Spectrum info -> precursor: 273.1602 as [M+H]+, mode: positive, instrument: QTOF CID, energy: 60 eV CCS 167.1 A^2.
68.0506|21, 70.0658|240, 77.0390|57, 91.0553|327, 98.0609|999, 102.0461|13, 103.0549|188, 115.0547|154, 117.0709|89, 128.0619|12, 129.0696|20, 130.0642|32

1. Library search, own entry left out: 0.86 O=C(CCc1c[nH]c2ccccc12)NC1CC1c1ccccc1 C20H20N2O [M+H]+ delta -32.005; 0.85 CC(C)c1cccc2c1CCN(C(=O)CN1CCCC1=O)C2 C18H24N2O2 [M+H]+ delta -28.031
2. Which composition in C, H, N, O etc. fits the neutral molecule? C16H20N2O2
3. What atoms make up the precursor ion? C16H21N2O2+
4. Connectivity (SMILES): CN1CC(NC(=O)C2(c3ccccc3)CCC2)CC1=O
5. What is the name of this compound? N-(1-methyl-5-oxopyrrolidin-3-yl)-1-phenylcyclobutane-1-carboxamide
